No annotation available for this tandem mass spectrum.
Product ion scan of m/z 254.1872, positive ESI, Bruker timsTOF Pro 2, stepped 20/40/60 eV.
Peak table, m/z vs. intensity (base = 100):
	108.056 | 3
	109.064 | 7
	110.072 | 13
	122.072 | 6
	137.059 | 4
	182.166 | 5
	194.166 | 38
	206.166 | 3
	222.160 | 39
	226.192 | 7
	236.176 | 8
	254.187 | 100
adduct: [M+H]+
formula: C13H23N3O2
smiles: COCC(=O)Nc1cc(CC(C)C(C)(C)C)n[nH]1
name: 2-methoxy-N-[3-(2,3,3-trimethylbutyl)-1H-pyrazol-5-yl]acetamide
